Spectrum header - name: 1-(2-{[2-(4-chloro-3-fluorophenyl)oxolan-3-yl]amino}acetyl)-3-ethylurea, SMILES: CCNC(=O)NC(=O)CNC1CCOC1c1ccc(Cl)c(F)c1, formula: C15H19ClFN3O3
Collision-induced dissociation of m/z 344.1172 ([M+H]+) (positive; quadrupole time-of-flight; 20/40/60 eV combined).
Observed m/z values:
(129.067,0.055) C5H9N2O2+, (134.053,0.060) C9H7F+, (143.006,1.000) C7H5ClF+, (146.053,0.049) C10H7F+, (156.986,0.067) C7H3ClFO+, (157.022,0.044) C8H7ClF+, (184.033,0.159) C9H8ClFN+, (198.049,0.069) C10H10ClFN+, (199.033,0.353) C10H9ClFO+, (227.039,0.049) C10H9ClFN2O+, (228.059,0.058) C11H12ClFNO+, (299.060,0.519) C13H13ClFN2O3+
Ion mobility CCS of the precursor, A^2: 182.9
